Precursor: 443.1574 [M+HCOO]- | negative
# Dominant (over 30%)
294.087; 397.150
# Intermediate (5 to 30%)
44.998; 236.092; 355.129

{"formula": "C20H22N4O5", "smiles": "CN(C)C(=O)COC(=O)Cc1ccc(OC(=O)c2ccc(N=C(N)N)cc2)cc1", "name": "Camostat Mesilate", "instrument": "Orbitrap ID-X", "collision_energy": "NCE 20%"}
